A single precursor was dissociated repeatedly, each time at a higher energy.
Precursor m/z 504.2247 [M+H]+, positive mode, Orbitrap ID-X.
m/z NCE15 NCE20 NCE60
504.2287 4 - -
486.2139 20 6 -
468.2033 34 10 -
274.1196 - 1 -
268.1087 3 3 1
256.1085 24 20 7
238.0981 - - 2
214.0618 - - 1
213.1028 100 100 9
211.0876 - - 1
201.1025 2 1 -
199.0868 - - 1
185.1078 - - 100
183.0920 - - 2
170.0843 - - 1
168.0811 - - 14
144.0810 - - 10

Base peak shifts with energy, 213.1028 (C13H13N2O+) first, then 185.1078 (C12H13N2+) at the top of the ramp.
{"fragments": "486.2139 C27H28N5O4+, 468.2033 C27H26N5O3+, 256.1085 C14H14N3O2+, 213.1028 C13H13N2O+, 185.1078 C12H13N2+, 168.0811 C12H10N+, 144.0810 C10H10N+", "formula": "C27H29N5O5", "class": "Benzodiazines", "name": "Scequinadoline I", "smiles": "CC(C)C1(O)NC(=O)C(CC2(O)c3ccccc3N3C(=O)C(C)(C)NC32)n2c1nc1ccccc1c2=O"}
